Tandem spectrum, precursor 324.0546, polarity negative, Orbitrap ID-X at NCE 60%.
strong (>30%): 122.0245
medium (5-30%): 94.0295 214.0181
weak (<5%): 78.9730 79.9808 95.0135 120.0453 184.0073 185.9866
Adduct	[M-H]-
Fragments	214.0181 C8H8NO4S-, 185.9866 C6H4NO4S-, 94.0295 C5H4NO-
Formula	C14H15NO6S
Groups	carboxylic acid; sulfonamide; benzene ring
Smiles	C1=CC(C(=O)O)CC1NS(=O)(=O)c1ccc2c(c1)OCCO2
